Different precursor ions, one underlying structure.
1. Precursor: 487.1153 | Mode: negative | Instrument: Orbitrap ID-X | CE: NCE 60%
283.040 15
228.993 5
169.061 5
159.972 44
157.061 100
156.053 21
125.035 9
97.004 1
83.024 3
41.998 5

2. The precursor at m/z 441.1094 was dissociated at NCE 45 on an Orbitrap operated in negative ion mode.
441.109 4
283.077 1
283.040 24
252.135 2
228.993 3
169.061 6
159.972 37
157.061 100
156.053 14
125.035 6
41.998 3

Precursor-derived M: 442.1171 from 487.1153 as [M+HCOO]-; 442.1167 from 441.1094 as [M-H]-.
Q: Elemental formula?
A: C19H24Cl2N4O4
Q: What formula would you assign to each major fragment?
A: from the [M+HCOO]- precursor, 228.993 C9H7Cl2N2O-, 41.998 CNO-
Q: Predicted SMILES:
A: COCCN1C(=O)CN(C2CCN(CC(=O)Nc3ccc(Cl)c(Cl)c3)CC2)C1=O
